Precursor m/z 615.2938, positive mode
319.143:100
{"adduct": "[2M+Na]+", "formula": "C18H20N2O2", "instrument": "Bruker timsTOF Pro 2", "collision_energy": "20/40/60 eV combined", "ccs": "235.5"}
